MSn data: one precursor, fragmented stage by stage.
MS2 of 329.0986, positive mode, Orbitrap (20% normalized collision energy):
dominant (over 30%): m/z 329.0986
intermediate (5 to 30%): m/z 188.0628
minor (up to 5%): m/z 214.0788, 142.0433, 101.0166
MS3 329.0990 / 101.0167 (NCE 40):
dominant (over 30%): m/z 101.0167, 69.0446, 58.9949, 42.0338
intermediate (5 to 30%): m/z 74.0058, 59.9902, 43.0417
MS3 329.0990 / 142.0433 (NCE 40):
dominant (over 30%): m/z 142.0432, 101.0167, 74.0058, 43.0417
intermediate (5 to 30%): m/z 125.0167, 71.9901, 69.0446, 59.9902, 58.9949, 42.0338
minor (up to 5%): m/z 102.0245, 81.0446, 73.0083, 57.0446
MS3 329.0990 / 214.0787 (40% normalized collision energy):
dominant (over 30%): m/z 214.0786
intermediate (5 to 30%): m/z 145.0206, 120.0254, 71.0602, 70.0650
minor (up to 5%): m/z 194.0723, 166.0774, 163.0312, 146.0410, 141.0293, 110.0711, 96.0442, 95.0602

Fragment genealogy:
C12H15F2N6OS+, minus C9H10F2N4O gives C3H5N2S+
C12H15F2N6OS+, minus C7H7F2N3O gives C5H8N3S+
C12H15F2N6OS+, minus C3H5N3S gives C9H10F2N3O+
PRECURSOR_TYPE:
[M+H]+
Assigned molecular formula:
C12H14F2N6OS
Inferred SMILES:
Cc1nsc(N2CCN(c3nc(C(F)F)cc(=O)[nH]3)CC2)n1
